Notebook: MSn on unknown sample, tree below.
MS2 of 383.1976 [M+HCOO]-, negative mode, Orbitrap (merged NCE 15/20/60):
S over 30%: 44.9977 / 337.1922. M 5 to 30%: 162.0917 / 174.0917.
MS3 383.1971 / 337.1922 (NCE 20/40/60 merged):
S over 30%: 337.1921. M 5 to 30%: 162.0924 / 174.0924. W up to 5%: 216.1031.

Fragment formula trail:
C22H27N2O4-, minus CH2O2 gives C21H25N2O2-
1. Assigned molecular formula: C21H26N2O2
2. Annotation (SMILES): CC(NC(=O)CCCC(=O)NC(C)c1ccccc1)c1ccccc1
